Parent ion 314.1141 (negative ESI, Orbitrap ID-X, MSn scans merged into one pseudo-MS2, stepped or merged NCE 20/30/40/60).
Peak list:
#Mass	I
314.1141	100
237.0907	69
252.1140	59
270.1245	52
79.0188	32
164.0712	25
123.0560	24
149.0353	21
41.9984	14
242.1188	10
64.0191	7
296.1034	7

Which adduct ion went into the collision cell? [M-H]-. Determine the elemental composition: C16H17N3O4. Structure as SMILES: Cc1n[nH]c(=O)c(C(=O)N(C)Cc2ccc(C(=O)O)cc2)c1C.
